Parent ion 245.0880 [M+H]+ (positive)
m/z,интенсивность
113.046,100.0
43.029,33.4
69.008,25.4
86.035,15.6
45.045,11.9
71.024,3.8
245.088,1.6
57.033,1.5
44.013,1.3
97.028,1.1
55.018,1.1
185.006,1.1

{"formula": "C8H12N4O5", "name": "5-azacytidine", "smiles": "Nc1ncn(C2OC(CO)C(O)C2O)c(=O)n1", "reported_from": "Streptomyces sparsogenes", "instrument": "Orbitrap ID-X, MSn scans merged into one pseudo-MS2", "collision_energy": "NCE 20/30/40/60 merged"}
